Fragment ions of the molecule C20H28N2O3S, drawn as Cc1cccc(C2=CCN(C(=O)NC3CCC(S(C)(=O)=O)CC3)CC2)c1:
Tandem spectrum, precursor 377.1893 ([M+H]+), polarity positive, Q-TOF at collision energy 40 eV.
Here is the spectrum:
mz,intensity,formula
200.108,40,C13H14NO+
174.128,4,C12H16N+
172.113,11,C12H14N+
171.081,60,C12H11O+
157.102,100,C12H13+
155.086,5,C12H11+
145.102,9,C11H13+
143.086,69,C11H11+
142.078,66,C11H10+
141.071,9,C11H9+
131.086,15,C10H11+
129.070,14,C10H9+
128.063,13,C10H8+
105.070,5,
81.070,9,C6H9+
81.001,4,CH5O2S+
